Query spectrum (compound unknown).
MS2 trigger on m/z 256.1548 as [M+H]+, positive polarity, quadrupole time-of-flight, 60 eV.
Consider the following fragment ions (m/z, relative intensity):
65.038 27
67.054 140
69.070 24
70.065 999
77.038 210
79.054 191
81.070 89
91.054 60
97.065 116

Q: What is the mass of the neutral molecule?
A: 255.1471
Q: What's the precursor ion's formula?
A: C13H22NO4+
Q: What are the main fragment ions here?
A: 97.065 C6H9O+; 91.054 C7H7+; 81.070 C6H9+; 79.054 C6H7+; 77.038 C6H5+; 70.065 C4H8N+; 67.054 C5H7+
Q: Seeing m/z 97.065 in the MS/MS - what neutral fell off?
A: C7H13NO3
Q: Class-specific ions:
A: 70.065 = pyrrolinium (proline/pyrrolidine immonium)
Q: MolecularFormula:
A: C13H21NO4
Q: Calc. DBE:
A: 4
Q: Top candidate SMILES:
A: O=C(O)C1CCCN1C(=O)CCC1CCCOC1
